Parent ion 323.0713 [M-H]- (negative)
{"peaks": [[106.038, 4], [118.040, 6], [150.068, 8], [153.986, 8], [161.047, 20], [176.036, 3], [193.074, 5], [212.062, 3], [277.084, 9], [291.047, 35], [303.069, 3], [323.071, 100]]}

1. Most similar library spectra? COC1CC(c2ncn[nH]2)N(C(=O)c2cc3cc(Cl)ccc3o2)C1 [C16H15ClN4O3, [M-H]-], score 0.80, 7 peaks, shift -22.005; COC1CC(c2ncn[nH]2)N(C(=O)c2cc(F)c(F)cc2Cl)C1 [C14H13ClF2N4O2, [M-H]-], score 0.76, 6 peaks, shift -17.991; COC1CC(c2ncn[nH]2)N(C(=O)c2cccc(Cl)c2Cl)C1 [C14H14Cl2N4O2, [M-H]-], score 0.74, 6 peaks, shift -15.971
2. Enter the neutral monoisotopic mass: 324.0789
3. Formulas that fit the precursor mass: C14H14ClFN4O2 (-1.1 ppm), C12H18F2N2O2S2 (+2.5 ppm), C15H17FN2OS2 (+6.0 ppm), C7H16F4N6S2 (-8.7 ppm), C9H20Cl2F2N4S (+9.9 ppm); 86 CHNOPSFCl formulas within 10 ppm
4. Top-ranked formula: C14H14ClFN4O2
5. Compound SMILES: COC1CC(c2ncn[nH]2)N(C(=O)c2cccc(F)c2Cl)C1
6. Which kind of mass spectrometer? Bruker timsTOF Pro 2
7. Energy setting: 20 eV
8. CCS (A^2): 177.5
